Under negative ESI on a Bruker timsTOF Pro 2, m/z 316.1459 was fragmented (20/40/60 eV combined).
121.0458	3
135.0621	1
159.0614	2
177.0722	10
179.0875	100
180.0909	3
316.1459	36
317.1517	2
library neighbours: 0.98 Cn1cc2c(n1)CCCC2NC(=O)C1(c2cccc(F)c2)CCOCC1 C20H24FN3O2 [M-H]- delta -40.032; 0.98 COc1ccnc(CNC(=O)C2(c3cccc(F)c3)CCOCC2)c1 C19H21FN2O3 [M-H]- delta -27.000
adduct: [M-H]-
formula: C17H20FN3O2
smiles: CCn1cc(NC(=O)C2(c3cccc(F)c3)CCOCC2)cn1
